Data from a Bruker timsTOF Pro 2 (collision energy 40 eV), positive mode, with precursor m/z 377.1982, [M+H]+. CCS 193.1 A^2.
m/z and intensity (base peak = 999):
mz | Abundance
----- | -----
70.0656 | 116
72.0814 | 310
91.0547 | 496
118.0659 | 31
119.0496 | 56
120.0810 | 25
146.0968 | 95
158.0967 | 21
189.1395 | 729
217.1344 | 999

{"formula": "C22H24N4O2", "smiles": "Cc1ccccc1-c1nc(CN(C)C2CCN(Cc3ccccc3)C2=O)no1"}
